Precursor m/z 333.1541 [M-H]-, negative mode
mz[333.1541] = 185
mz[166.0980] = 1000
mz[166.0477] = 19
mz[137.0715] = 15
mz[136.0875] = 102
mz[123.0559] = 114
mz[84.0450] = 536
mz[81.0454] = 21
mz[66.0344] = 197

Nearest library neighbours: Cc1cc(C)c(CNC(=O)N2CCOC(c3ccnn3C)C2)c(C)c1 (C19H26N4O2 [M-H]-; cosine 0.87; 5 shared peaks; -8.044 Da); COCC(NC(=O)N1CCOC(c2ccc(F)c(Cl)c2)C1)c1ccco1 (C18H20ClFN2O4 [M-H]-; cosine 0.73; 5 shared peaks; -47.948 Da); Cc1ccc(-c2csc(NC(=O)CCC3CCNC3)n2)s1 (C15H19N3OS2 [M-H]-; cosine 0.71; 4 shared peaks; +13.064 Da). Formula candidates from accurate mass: C14H21F3N4O2 (-0.9 ppm), C13H25F3O6 (+3.2 ppm), C17H28F2S2 (+4.0 ppm), C18H29Cl2F (-5.0 ppm); 18 CHNOPSFCl formulas within 5 ppm. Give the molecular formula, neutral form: C14H21F3N4O2. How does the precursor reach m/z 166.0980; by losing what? C6H8F3NO. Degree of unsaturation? 5. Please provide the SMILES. CC(C)C(NC(=O)N1CCOC(c2ccnn2C)C1)C(F)(F)F. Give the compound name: 2-(1-methyl-1H-pyrazol-5-yl)-N-[(2S)-1,1,1-trifluoro-3-methylbutan-2-yl]morpholine-4-carboxamide. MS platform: Orbitrap ID-X. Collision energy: NCE 20%.
